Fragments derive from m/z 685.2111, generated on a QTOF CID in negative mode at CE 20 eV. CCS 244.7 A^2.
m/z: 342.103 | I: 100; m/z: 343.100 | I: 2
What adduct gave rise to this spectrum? [2M-H]-
From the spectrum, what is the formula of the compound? C15H21NO6S
